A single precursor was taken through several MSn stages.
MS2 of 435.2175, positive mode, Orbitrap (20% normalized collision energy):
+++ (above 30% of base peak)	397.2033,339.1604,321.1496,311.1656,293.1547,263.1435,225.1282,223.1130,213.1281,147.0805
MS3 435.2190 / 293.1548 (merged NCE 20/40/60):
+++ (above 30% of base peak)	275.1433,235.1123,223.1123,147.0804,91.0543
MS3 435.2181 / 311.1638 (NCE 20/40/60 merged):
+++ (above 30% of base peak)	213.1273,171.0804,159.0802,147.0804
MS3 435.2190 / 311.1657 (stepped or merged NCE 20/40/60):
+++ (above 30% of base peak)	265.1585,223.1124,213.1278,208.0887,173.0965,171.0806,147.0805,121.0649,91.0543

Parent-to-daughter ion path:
C24H32FO6+, minus C7H10O3 gives C17H22FO3+
C24H32FO6+, minus C4H9FO3 gives C20H23O3+
C24H32FO6+, minus C7H8O2 gives C17H24FO4+
ADDUCT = [M+H]+
FORMULA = C24H31FO6
CLASS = Steroids and steroid derivatives / Hydroxysteroids
SMILES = CC1(C)OC2CC3C4CCC5=CC(=O)C=CC5(C)C4(F)C(O)CC3(C)C2(C(=O)CO)O1
NAME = Triamcinolone acetonide
